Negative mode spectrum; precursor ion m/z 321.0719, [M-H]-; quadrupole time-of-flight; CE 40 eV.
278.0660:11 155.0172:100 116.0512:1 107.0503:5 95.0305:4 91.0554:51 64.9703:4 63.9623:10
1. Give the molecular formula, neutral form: C15H15FN2O3S
2. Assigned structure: Cc1ccccc1S(=O)(=O)NC(C(N)=O)c1ccc(F)cc1
3. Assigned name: 2-(4-fluorophenyl)-2-(2-methylbenzenesulfonamido)acetamide
